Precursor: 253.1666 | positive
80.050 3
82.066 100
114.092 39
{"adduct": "[M+H]+", "neutral_mass": "252.1586", "formula": "C12H20N4O2", "precursor_ion": "C12H21N4O2+", "groups": "amide; methoxy; tertiary amine; pyrrolidine; pyrazole", "smiles": "CN1CC(OC)CC1C(=O)Nc1cnn(CC)c1", "instrument": "Bruker timsTOF Pro 2", "collision_energy": "40 eV", "ccs": "159.6"}
